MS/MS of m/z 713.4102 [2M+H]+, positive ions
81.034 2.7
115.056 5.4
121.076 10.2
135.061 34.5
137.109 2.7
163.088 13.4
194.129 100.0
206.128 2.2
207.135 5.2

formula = C20H25FN4O
precursor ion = C40H51F2N8O2+
fragments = 194.129 C10H16N3O+; 135.061 C9H8F+; 121.076 C7H9N2+
smiles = CN1C(=O)CCC(CNC2CCc3ccc(F)cc32)C1c1cnn(C)c1
instrument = Bruker timsTOF Pro 2
collision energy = 60 eV
ccs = 260.5
